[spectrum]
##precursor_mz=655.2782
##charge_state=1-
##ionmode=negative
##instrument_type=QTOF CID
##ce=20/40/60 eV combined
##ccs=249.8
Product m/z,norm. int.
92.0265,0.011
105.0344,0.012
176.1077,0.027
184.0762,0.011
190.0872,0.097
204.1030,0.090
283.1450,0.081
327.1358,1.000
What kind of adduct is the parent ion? [2M-H]-. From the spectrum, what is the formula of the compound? C18H20N2O4. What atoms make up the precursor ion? C36H39N4O8-. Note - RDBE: 10. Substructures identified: carboxylic acid; amide; benzene ring; pyridine. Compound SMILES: CC(C)C(NC(=O)c1cccc(OCc2cccnc2)c1)C(=O)O.
